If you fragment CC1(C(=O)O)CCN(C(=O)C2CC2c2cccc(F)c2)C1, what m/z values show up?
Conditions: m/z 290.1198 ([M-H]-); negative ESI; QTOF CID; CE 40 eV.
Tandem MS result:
strong (>30%): 135.0614
medium (5-30%): 115.0554 128.0715 178.0674 246.1277
weak (<5%): 80.0500 133.0442
CCS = 178.7
